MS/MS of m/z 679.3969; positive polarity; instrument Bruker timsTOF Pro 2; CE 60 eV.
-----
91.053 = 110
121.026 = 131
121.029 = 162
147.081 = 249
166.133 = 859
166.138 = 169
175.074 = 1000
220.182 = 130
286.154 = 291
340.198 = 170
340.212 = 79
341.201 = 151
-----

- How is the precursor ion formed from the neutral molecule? [2M+H]+
- Provide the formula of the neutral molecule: C20H25N3O2
- Assigned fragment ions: 286.154 C16H20N3O2+; 166.133 C9H16N3+; 147.081 C10H11O+
- Which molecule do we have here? 1-(2-cyclobutoxybenzoyl)-3-(5-methyl-1H-pyrazol-3-yl)piperidine
- Canonical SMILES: Cc1cc(C2CCCN(C(=O)c3ccccc3OC3CCC3)C2)n[nH]1
